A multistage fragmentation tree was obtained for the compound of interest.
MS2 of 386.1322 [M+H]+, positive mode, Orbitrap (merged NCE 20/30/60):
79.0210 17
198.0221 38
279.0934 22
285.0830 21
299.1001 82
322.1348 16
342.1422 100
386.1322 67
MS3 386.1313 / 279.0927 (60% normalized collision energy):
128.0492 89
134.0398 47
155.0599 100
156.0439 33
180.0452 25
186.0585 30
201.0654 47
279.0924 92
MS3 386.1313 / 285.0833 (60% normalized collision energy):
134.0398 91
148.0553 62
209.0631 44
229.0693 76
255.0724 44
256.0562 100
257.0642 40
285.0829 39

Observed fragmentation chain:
C20H18F2N3O3+, minus C3H6FNO2 gives C17H12FN2O+
C20H18F2N3O3+, minus C4H7NO2 gives C16H11F2N2O+
Candidate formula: C20H17F2N3O3. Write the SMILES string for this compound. O=C(O)c1cn(-c2ccc(F)cc2)c2cc(N3CCNCC3)c(F)cc2c1=O. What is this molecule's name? Sarafloxacin.
